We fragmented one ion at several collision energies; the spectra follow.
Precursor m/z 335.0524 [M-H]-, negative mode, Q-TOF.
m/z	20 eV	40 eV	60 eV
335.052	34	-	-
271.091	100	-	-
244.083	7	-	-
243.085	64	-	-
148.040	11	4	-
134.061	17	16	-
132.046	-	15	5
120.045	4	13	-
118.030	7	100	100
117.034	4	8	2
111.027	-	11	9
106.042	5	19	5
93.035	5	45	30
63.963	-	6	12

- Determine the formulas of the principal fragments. 134.061 C8H8NO-; 132.046 C8H6NO-; 120.045 C7H6NO-; 118.030 C7H4NO-; 111.027 C6H7S-; 63.963 O2S-
- Molecular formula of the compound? C15H16N2O3S2
- Please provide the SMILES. CCc1ccsc1CNS(=O)(=O)Cc1noc2ccccc12
